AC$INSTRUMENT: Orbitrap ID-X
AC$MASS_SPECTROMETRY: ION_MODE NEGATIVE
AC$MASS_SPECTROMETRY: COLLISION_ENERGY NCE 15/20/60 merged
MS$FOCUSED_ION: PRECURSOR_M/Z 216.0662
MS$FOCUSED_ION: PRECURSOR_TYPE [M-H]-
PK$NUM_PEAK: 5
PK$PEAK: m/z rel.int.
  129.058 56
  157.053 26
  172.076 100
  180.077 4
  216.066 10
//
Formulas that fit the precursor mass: C10H13F2NS (-0.9 ppm), C12H11NO3 (-1.9 ppm), C6H12N5O2P (+2.8 ppm); 5 CHNOPSFCl formulas within 5 ppm
What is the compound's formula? C12H11NO3
Which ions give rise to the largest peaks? 172.076 C11H10NO-, 157.053 C10H7NO-, 129.058 C9H7N-
Losses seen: CO2 (carbon dioxide) to 172.076
Substructures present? carboxylic acid, methoxy, benzene ring
Enter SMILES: COc1cccc(-c2c[nH]cc2C(=O)O)c1
Name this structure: 4-(3-methoxyphenyl)-1H-pyrrole-3-carboxylic acid
